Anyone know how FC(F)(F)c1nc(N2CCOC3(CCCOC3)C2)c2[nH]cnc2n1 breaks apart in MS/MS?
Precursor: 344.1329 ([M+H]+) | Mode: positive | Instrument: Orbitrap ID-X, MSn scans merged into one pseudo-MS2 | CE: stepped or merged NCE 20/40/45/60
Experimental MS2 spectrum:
m/z (Th) & int & Annotation \\
41.039 & 15 & C3H5+ \\
43.018 & 14 & C2H3O+ \\
69.070 & 11 & C5H9+ \\
79.054 & 14 & C6H7+ \\
93.057 & 9 &  \\
97.065 & 78 & C6H9O+ \\
119.035 & 18 & C5H3N4+ \\
145.051 & 10 & C7H5N4+ \\
157.032 & 8 &  \\
160.062 & 11 & C7H6N5+ \\
163.050 & 6 &  \\
178.072 & 6 & C7H8N5O+ \\
183.048 & 9 &  \\
190.052 & 7 & C8H5FN5+ \\
210.059 & 14 & C8H6F2N5+ \\
218.064 & 19 &  \\
228.069 & 11 & C8H8F2N5O+ \\
230.065 & 100 & C8H7F3N5+ \\
260.075 & 26 & C9H9F3N5O+ \\
344.133 & 85 & C14H17F3N5O2+ \\
